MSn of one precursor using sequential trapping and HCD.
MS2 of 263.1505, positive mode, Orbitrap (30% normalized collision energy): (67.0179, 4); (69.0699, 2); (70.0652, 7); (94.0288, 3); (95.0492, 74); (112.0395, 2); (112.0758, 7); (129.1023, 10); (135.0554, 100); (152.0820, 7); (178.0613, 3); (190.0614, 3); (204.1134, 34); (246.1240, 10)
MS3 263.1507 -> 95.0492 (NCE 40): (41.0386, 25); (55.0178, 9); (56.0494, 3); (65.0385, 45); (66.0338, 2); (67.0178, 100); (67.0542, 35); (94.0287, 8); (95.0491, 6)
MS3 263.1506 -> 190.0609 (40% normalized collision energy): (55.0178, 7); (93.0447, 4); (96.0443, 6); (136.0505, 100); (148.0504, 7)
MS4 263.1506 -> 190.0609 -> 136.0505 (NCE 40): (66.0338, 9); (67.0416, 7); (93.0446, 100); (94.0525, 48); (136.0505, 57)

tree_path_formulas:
C13H19N4O2+ -(C7H12N4O)-> C6H7O+
C13H19N4O2+ -(C4H11N)-> C9H8N3O2+ -(C3H2O)-> C6H6N3O+
Adduct	[M+H]+
Formula	C13H18N4O2
Smiles	Cc1ncc(C(=O)NC2(CC(N)=O)CCC2)c(C)n1
